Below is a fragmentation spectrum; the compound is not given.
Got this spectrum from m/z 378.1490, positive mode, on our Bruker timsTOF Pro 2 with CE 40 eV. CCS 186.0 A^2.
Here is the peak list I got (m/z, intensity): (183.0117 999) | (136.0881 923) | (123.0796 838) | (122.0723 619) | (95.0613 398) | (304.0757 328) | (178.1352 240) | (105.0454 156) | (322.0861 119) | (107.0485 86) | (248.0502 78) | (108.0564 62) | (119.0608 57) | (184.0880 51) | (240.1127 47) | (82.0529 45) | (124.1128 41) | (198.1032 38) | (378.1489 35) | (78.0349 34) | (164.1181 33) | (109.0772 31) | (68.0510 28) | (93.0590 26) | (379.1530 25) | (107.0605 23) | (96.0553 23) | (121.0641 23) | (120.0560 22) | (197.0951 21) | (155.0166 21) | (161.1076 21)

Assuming [M+H]+, subtracting the adduct gives 378.1490 - 1.0073 = 377.1417 Da for the neutral.
Note: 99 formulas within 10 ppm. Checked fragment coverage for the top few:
C11H23N9O2S2 +0.3 ppm, 95%
C18H21ClFN5O -0.4 ppm, 96%
C16H17F2N7O2 +1.4 ppm, 91%
C18H23N3O4S +2.1 ppm, 100%
C16H25F2N3OS2 +2.7 ppm, 93%
C18H23N3O4S accounts for the largest share of fragment intensity and is selected (+2.1 ppm, RDBE 9).
Annotated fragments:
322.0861 C14H16N3O4S+, loss of butene (C4H8)
304.0757 C14H14N3O3S+, loss of C4H10O
183.0117 C8H7O3S+, loss of C10H17N3O
178.1352 C10H16N3+, loss of C8H8O4S
136.0881 C7H10N3+, loss of C11H14O4S
122.0723 C6H8N3+, loss of C12H16O4S
105.0454 C6H5N2+, loss of C12H19NO4S
Pieces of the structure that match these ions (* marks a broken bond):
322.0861 *n1ncc(NS(=O)(=O)c2ccc(C)c(C(=O)O)c2)c1C1CC1
304.0757 *C(=O)c1cc(S(=O)(=O)Nc2cnn(*)c2C2CC2)ccc1C
183.0117 *C(=O)c1cc(S(*)(=O)=O)ccc1C
178.1352 *Nc1cnn(CC(C)C)c1C1CC1
Everything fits 5-{[5-cyclopropyl-1-(2-methylpropyl)-1H-pyrazol-4-yl]sulfamoyl}-2-methylbenzoic acid, C18H23N3O4S, SMILES Cc1ccc(S(=O)(=O)Nc2cnn(CC(C)C)c2C2CC2)cc1C(=O)O.
